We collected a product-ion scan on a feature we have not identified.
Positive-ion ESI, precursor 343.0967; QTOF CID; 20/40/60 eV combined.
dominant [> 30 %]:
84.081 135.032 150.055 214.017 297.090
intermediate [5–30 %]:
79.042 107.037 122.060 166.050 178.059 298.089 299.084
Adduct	[M+H]+
Neutral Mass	342.0886
Precursor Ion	C14H19N2O6S+
Fragments	297.090 C13H17N2O4S+, 135.032 C7H5NO2+, 84.081 C5H10N+
Neutral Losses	CH2O2 (formic acid (or H2O + CO)) to 297.090
Diagnostic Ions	84.081 = tetrahydropyridinium (piperidine type)
Formula	C14H18N2O6S
Rdbe	7
Groups	carboxylic acid, methoxy, sulfonamide, carbamate, benzene ring, piperidine
Name	1-{4-[(methoxycarbonyl)amino]benzenesulfonyl}piperidine-2-carboxylic acid
Smiles	COC(=O)Nc1ccc(S(=O)(=O)N2CCCCC2C(=O)O)cc1
